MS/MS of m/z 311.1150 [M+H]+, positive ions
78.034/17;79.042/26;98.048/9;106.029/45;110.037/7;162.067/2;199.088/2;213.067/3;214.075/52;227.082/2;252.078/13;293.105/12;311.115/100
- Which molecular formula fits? C16H14N4O3
- Calculated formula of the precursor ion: C16H15N4O3+
- Determine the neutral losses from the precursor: H2O (water) to 293.105
- Tentative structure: Cc1nnc(COc2ccc(NC(=O)c3ccncc3)cc2)o1
- Which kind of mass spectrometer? Bruker timsTOF Pro 2
- Which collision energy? stepped 20/40/60 eV
